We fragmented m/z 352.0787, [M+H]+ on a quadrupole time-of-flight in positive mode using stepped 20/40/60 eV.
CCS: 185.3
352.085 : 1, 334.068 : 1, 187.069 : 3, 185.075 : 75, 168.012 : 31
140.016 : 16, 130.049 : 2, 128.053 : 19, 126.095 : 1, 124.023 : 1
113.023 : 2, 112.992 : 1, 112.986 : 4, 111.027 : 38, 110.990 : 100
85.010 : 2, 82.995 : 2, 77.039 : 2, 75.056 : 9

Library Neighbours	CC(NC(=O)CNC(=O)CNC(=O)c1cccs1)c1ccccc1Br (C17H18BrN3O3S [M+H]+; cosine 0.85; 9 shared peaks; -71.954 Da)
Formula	C15H17N3O3S2
Groups	amide; thiophene
Smiles	O=C(CNC(=O)CNC(=O)c1cccs1)NCCc1cccs1
